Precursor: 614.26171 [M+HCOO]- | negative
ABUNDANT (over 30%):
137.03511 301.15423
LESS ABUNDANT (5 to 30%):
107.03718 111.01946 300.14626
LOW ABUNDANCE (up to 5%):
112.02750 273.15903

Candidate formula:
C32H35N5O5
Formula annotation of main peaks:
137.03511 C6H5N2O2-
Structure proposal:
COc1ccc(C2(CNC(=O)C(Cc3c[nH]c4ccccc34)NC(=O)Nc3ccc([N+](=O)[O-])cc3)CCCCC2)cc1
Title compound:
ML-18
Instrument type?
Orbitrap ID-X
CE:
60% (normalized)
